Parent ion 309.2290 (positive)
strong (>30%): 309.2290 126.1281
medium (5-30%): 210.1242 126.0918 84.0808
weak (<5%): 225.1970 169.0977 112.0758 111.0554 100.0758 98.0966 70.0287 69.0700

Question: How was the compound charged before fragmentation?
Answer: [M+H]+
Question: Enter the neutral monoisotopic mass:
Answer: 308.2212
Question: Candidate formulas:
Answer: C16H28N4O2 (+1.6 ppm), C14H33N2O3P (-3.8 ppm), C15H33ClN2O2 (-4.3 ppm), C9H25FN10O (+6.6 ppm); 10 CHNOPSFCl formulas within 10 ppm
Question: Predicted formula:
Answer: C16H28N4O2
Question: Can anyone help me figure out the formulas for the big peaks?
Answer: 210.1242 C10H16N3O2+, 126.1281 C8H16N+, 126.0918 C7H12NO+
Question: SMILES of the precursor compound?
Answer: Cc1nnc(C2CN(CCN3CCC(C)CC3)CC(C)O2)o1
Question: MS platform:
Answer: Bruker timsTOF Pro 2
Question: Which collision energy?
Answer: stepped 20/40/60 eV
Question: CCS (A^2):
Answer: 167.0
